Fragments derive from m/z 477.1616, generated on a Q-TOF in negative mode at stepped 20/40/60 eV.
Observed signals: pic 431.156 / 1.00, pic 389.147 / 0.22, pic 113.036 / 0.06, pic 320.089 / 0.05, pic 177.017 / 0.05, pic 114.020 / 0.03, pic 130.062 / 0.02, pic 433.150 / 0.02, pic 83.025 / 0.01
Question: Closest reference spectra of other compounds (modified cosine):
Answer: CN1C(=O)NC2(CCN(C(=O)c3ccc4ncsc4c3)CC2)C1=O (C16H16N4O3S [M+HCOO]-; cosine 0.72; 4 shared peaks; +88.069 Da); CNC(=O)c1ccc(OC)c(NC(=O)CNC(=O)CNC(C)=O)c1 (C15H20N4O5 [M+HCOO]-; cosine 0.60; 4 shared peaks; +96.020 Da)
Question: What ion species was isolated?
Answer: [M+HCOO]-
Question: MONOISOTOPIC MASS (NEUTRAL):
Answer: 432.1631
Question: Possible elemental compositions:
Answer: C21H25FN4O3S (+0.6 ppm), C16H28F3N2O6P (-0.7 ppm), C19H27F6O2P (-4.4 ppm); 197 CHNOPSFCl formulas within 10 ppm
Question: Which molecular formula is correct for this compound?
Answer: C21H25FN4O3S
Question: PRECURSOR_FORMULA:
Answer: C22H26FN4O5S-
Question: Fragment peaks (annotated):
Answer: 431.156 C21H24FN4O3S-, 389.147 C19H22FN4O2S-, 113.036 C4H5N2O2-
Question: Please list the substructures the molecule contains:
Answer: amide, tertiary amine, benzene ring, piperazine, thiophene, aryl fluoride
Question: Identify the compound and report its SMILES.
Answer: CC(=O)NCC(=O)NCC(=O)N1CCN(Cc2ccc(-c3ccccc3F)s2)CC1
